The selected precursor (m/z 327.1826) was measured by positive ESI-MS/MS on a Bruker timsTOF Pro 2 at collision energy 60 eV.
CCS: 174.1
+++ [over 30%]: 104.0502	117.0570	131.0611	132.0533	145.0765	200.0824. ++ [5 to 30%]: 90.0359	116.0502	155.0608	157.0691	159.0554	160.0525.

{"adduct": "[M+H]+", "formula": "C18H22N4O2", "smiles": "c1cnn(-c2ccccc2NC(=O)C(=O)N(CC)CC(=C)C)c1C"}
